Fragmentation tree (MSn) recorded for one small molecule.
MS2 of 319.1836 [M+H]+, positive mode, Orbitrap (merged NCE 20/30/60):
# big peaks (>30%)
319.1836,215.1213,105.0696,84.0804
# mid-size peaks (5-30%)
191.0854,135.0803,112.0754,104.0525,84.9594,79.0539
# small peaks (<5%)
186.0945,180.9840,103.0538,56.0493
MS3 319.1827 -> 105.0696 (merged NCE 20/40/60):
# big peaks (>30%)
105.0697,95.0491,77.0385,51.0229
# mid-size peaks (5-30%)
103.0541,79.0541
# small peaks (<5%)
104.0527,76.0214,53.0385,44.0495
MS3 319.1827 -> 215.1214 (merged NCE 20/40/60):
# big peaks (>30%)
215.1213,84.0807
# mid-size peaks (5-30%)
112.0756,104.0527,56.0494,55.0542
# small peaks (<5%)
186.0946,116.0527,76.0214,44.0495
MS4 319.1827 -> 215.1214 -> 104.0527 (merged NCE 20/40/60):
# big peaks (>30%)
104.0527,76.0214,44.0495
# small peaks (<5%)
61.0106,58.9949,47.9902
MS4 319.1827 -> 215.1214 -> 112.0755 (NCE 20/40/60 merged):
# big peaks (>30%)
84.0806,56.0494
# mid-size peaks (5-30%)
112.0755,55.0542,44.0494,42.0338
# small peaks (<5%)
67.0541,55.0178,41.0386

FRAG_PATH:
C18H27N2OS+ -(C10H18N2OS)-> C8H9+
C18H27N2OS+ -(C8H8)-> C10H19N2OS+ -(C6H9NO)-> C4H10NS+
C18H27N2OS+ -(C8H8)-> C10H19N2OS+ -(C4H9NS)-> C6H10NO+
FORMULA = C18H26N2OS
SMILES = CC(c1ccccc1)N1CCCC(C(=O)N2CCSCC2)C1
